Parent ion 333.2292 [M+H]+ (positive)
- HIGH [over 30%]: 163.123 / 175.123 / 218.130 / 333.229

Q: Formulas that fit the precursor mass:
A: C11H28N10S (0.0 ppm), C18H28N4O2 (+2.1 ppm), C13H28F4N4O (+6.0 ppm), C15H32N4O2S (-8.0 ppm), C15H29F5N2 (-9.5 ppm); 14 CHNOPSFCl formulas within 10 ppm
Q: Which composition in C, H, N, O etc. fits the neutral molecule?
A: C18H28N4O2
Q: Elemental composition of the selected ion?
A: C18H29N4O2+
Q: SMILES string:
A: Cc1ccc(CNC(=O)NCC2CCC(O)C2)c(N2CCCC2)n1
Q: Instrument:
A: Bruker timsTOF Pro 2
Q: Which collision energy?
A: 20 eV
Q: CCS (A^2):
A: 183.8
